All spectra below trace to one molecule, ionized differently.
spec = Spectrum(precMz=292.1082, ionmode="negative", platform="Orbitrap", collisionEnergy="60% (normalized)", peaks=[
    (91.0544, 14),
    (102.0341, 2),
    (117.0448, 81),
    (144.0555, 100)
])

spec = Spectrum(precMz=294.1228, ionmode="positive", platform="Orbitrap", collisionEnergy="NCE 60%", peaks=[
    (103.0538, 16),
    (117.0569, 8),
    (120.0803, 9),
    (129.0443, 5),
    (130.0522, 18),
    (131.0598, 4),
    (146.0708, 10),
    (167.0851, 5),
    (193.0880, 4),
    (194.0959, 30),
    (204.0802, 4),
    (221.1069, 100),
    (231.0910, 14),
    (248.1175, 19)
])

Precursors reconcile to 293.1155 from 292.1082 as [M-H]-, 293.1155 from 294.1228 as [M+H]+.
1. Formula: C17H15N3O2
2. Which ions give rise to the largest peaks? from the [M-H]- precursor, 144.0555 C8H6N3-; 91.0544 C7H7-
3. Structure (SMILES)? c1cccc2c(NC(Cc3ccccc3)C(=O)O)ncnc12
